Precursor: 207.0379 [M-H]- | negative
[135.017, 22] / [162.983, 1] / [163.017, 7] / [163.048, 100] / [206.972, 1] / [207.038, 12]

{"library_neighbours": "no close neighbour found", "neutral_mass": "208.0460", "formula": "C7H7F3N2O2", "groups": "carboxylic acid; pyrazole; trifluoromethyl", "smiles": "CCn1cc(C(=O)O)c(C(F)(F)F)n1", "instrument": "Orbitrap ID-X", "collision_energy": "15% (normalized)"}
